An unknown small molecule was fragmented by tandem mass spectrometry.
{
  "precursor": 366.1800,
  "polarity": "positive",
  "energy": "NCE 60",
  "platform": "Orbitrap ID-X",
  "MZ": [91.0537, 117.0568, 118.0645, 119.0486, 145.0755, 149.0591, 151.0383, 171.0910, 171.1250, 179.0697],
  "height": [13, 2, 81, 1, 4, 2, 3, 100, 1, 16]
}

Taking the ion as [M+H]+, the neutral mass is 366.1800 - 1.0073 = 365.1727 Da.
Considering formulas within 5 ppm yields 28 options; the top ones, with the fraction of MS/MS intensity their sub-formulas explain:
C15H24N7O2P -0.5 ppm, 91%
C19H25F2N3S -2.7 ppm, 98%
C21H23N3O3 -3.3 ppm, 100%
Coverage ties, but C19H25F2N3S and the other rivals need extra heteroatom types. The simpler C21H23N3O3 is right (-3.3 ppm; RDBE 12).
Fragment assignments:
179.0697 C10H11O3+, loss of C11H13N3
171.0910 C11H11N2+, loss of C10H13NO3
151.0383 C8H7O3+, loss of C13H17N3
145.0755 C9H9N2+, loss of C12H15NO3
118.0645 C8H8N+, loss of C13H16N2O3
91.0537 C7H7+, loss of C14H17N3O3; benzyl/tropylium
Here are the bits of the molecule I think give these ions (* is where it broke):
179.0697 *Cc1ccc(OC)c(C(=O)OC)c1
171.0910 *C(C)c1ncc(-c2ccccc2)[nH]1
145.0755 *c1ncc(-c2ccccc2)[nH]1
Final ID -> COC(=O)c1cc(CNC(C)c2ncc(-c3ccccc3)[nH]2)ccc1OC | C21H23N3O3
WARNING: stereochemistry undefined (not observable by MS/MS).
